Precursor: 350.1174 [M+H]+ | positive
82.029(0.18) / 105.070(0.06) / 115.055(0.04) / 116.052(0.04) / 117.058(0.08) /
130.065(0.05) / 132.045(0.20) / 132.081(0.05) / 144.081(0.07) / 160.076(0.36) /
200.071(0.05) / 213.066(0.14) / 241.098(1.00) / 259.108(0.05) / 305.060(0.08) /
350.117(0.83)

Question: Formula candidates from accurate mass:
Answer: C16H19N3O4S (+1.4 ppm), C8H19Cl2F2N9 (-2.1 ppm), C11H20ClN7O2S (+3.9 ppm); 84 CHNOPSFCl formulas within 10 ppm
Question: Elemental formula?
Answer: C16H19N3O4S
Question: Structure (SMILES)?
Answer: Cc1cc(C(=O)N2CCCc3ccc(S(=O)(=O)N(C)C)cc32)on1
Question: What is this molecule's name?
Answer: N,N-dimethyl-1-(3-methyl-1,2-oxazole-5-carbonyl)-1,2,3,4-tetrahydroquinoline-7-sulfonamide
Question: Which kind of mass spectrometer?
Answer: Bruker timsTOF Pro 2
Question: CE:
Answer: stepped 20/40/60 eV
Question: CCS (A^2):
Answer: 170.3
